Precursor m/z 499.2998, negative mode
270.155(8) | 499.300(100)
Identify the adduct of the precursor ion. [M-H]-. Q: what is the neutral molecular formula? C21H40N8O6. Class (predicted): Organic Polymers / Polypeptides. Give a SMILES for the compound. CC(O)C(N)C(=O)NC(CCCCN)C(=O)N1CCCC1C(=O)NC(CCCN=C(N)N)C(=O)O. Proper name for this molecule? Tuftsin. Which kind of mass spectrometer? Orbitrap ID-X. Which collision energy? 20% (normalized).
